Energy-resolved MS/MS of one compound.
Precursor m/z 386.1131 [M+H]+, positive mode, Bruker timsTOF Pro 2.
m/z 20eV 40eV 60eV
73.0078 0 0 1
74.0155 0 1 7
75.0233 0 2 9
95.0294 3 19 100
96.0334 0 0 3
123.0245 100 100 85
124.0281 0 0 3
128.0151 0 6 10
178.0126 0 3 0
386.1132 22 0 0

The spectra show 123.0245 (C7H4FO+) as the strongest signal at low energy, with 95.0294 (C6H4F+) taking its place at high energy.
1. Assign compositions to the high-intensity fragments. 123.0245 C7H4FO+; 95.0294 C6H4F+
2. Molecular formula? C17H15F4N3O3
3. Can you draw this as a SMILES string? Cc1noc(C(F)(F)F)c1C(=O)N1CCN(C(=O)c2ccc(F)cc2)CC1
